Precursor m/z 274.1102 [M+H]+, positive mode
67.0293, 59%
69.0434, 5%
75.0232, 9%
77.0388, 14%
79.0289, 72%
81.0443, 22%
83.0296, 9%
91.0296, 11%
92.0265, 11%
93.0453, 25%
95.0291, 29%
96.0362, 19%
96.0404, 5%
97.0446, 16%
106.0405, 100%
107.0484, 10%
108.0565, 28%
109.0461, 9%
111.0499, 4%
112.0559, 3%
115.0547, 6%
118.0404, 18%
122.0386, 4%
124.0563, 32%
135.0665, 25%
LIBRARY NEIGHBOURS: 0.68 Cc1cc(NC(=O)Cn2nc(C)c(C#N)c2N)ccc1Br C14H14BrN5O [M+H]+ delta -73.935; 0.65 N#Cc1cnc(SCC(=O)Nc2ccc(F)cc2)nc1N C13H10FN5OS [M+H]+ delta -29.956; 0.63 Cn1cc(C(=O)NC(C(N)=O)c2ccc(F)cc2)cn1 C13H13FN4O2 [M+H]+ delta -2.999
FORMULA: C13H12FN5O
FRAGMENTS: 135.0665 C6H7N4+, 124.0563 C7H7FN+, 118.0404 C6H4N3+, 106.0405 C5H4N3+, 96.0362 C6H5F+, 95.0291 C6H4F+, 81.0443 C4H5N2+, 79.0289 C4H3N2+
DIAGNOSTIC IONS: 77.0388 = phenyl
GROUPS: amide; nitrile; benzene ring; pyrazole; aryl fluoride
SMILES: Cc1nn(CC(=O)Nc2ccc(F)cc2)c(N)c1C#N
NAME: 2-(5-amino-4-cyano-3-methyl-1H-pyrazol-1-yl)-N-(4-fluorophenyl)acetamide
INSTRUMENT: Bruker timsTOF Pro 2
COLLISION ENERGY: 60 eV
CCS: 166.1
